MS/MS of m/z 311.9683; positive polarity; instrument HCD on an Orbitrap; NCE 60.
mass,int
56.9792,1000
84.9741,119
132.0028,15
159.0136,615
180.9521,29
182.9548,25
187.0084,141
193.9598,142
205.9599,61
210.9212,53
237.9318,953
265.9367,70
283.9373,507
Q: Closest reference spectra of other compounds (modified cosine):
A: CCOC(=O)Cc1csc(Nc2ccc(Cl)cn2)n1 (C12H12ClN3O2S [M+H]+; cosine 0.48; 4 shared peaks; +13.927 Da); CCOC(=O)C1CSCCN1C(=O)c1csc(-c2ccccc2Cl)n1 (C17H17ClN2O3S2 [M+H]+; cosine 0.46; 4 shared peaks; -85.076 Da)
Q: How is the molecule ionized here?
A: [M+H]+
Q: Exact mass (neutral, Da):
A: 310.9616
Q: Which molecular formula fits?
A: C12H10BrNO2S
Q: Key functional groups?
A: ester, benzene ring, thiazole, aryl bromide
Q: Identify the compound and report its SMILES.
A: CCOC(=O)c1csc(-c2ccccc2Br)n1
